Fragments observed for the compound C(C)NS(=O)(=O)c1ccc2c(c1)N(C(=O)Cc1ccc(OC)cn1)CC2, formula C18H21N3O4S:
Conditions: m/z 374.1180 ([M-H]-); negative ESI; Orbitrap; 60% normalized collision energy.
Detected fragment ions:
63.962:123[O2S-] 64.970:225[HO2S-] 65.003:35[C4HO-] 78.985:21[CH3O2S-] 105.022:90[C6H3NO-] 108.012:483[C2H6NO2S-] 116.050:36[C8H6N-] 133.016:911[C7H3NO2-] 148.040:999[C8H6NO2-] 159.092:42 161.108:64 180.012:50[C8H6NO2S-] 181.020:306[C8H7NO2S-] 223.054:44[C10H11N2O2S-] 225.070:147[C10H13N2O2S-] 256.108:197
